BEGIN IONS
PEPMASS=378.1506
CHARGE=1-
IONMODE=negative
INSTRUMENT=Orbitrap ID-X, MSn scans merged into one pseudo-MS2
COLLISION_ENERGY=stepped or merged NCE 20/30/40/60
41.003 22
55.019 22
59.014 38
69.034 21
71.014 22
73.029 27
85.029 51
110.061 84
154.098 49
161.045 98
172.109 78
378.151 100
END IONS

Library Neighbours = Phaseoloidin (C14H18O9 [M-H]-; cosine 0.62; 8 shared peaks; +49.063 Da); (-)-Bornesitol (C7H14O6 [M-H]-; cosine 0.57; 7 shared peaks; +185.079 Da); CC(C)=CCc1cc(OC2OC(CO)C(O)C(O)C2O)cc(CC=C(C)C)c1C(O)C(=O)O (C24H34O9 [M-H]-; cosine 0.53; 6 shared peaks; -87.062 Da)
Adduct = [M-H]-
Neutral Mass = 379.1591
Formula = C14H25N3O9
Fragments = 172.109 C7H14N3O2-; 161.045 C6H9O5-; 154.098 C7H12N3O-; 110.061 C6H8NO-; 85.029 C4H5O2-; 73.029 C3H5O2-; 71.014 C3H3O2-; 59.014 C2H3O2-
Diagnostic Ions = 59.014 = acetate or sugar cross-ring ion
Class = Organic oxygen compounds > Organooxygen compounds > Carbohydrates and carbohydrate conjugates
Smiles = CC1OC(OC2C(O)C(O)C(O)C(O)C2O)C(N)CC1N=C(N)C(=O)O
Name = Kasuminl
Reported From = Streptomyces kasugaensis, Streptomyces celluloflavus
